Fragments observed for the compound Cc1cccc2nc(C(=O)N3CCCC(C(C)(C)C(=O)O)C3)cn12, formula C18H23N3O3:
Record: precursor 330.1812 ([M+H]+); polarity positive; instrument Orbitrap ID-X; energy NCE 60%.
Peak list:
104.0493:4 131.0602:15[C8H7N2+] 149.0709:8 165.0546:3[C9H9O3+] 177.0658:100
